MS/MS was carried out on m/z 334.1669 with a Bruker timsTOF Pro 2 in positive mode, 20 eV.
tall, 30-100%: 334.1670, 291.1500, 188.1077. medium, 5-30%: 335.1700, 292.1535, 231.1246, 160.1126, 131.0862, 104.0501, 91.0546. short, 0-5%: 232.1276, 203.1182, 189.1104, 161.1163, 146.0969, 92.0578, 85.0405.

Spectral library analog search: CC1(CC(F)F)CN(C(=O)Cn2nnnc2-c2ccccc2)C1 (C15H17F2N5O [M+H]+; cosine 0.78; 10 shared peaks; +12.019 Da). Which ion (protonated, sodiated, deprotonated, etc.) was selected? [M+H]+. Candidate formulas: C11H21ClFN9 (+1.1 ppm), C19H19N5O (+2.0 ppm), C17H29Cl2NO (-9.0 ppm); 36 CHNOPSFCl formulas within 10 ppm. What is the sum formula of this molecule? C19H19N5O. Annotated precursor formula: C19H20N5O+. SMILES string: CC1(c2ccccc2)CN(C(=O)Cn2nnnc2-c2ccccc2)C1.
